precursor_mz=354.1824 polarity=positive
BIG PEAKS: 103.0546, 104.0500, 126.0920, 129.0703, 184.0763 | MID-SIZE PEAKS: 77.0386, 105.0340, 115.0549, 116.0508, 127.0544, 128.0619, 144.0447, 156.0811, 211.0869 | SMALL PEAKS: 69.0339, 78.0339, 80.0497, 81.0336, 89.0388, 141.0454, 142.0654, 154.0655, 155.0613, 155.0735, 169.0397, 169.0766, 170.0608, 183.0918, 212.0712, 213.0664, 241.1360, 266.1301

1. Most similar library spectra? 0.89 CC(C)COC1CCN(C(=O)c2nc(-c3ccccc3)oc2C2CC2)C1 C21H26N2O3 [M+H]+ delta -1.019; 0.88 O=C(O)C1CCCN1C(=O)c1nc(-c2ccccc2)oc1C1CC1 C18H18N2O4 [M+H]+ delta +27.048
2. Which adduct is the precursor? [M+H]+
3. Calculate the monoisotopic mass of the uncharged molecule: 353.1739
4. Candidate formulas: C20H23N3O3 (+3.3 ppm), C15H29FNO5P (-4.6 ppm), C17H27N3O3S (-6.2 ppm); 44 CHNOPSFCl formulas within 10 ppm
5. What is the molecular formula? C20H23N3O3
6. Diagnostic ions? 77.0386 = phenyl
7. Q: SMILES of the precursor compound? CN1CCN(C(=O)c2nc(-c3ccccc3)oc2C2CC2)C(C)(C)C1=O
8. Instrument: Bruker timsTOF Pro 2
9. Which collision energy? 60 eV
